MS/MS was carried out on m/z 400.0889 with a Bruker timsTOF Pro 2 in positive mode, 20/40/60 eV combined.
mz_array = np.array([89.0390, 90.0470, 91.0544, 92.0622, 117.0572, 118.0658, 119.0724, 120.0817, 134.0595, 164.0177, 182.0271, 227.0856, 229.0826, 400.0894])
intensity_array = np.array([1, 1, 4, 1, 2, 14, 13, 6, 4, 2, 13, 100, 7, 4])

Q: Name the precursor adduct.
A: [M+H]+
Q: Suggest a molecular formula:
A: C17H19ClFN3O3S
Q: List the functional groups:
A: amide, aniline nitrogen, sulfonamide, benzene ring, aryl fluoride, aryl chloride
Q: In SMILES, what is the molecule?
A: Cc1ccc(NCC(=O)Nc2ccc(Cl)cc2F)cc1S(=O)(=O)N(C)C
Q: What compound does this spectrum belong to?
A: N-(4-chloro-2-fluorophenyl)-2-{[3-(dimethylsulfamoyl)-4-methylphenyl]amino}acetamide
